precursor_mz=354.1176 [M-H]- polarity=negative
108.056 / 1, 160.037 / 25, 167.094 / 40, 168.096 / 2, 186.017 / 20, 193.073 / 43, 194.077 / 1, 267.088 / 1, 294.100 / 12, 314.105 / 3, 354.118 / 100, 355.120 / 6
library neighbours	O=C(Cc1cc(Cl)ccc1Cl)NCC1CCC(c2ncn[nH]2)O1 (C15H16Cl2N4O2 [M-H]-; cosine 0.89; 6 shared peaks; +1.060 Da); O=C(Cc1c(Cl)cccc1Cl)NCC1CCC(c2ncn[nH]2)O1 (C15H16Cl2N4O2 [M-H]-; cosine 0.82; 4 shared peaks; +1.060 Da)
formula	C15H16F3N5O2
fragments	294.100 C15H12N5O2-, 193.073 C8H9N4O2-, 186.017 C8H3F3NO-, 167.094 C7H11N4O-, 160.037 C7H5F3N-
smiles	O=C(Cc1cnccc1C(F)(F)F)NCC1CCC(c2ncn[nH]2)O1
instrument	Bruker timsTOF Pro 2
collision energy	20 eV
ccs	255.7
